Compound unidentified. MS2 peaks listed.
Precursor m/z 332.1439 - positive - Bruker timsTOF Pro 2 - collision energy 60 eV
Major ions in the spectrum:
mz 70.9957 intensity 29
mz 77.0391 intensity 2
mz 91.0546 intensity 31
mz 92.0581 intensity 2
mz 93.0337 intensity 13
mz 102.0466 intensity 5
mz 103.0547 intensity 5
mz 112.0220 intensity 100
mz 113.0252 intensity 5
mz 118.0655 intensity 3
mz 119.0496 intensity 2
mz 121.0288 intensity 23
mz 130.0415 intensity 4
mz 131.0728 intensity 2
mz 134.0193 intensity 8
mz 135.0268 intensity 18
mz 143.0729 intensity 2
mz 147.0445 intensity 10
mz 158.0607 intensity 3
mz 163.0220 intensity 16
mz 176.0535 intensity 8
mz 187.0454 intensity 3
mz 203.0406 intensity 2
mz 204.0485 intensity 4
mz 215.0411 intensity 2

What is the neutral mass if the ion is [M+H]+? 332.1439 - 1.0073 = 331.1366 Da.
Candidates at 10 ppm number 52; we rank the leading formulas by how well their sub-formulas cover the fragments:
C17H21N3O2S +3.6 ppm, 87%
C14H22FN3O3S +0.1 ppm, 82%
C15H26NO3PS -1.4 ppm, 82%
Formula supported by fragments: C17H21N3O2S, +3.6 ppm, RDBE 9.
Observed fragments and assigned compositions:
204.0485 C11H10NOS+, loss of C6H12N2O
176.0535 C10H10NS+, loss of C7H12N2O2
147.0445 C9H7O2+, loss of C8H15N3S
121.0288 C7H5O2+, loss of C10H17N3S
112.0220 C5H6NS+, loss of C12H16N2O2
93.0337 C6H5O+, loss of C11H17N3OS
91.0546 C7H7+, loss of C10H15N3O2S
Portions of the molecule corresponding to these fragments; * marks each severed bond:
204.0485 *c1cccc(OCc2csc(C)n2)c1
121.0288 *Oc1cccc(C(*)=O)c1
112.0220 *Cc1csc(C)n1
93.0337 *Oc1cccc(*)c1
Identification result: (3R)-1-{3-[(2-methyl-1,3-thiazol-4-yl)methoxy]benzoyl}piperidin-3-amine (C17H21N3O2S) with SMILES Cc1nc(COc2cccc(C(=O)N3CCCC(N)C3)c2)cs1.
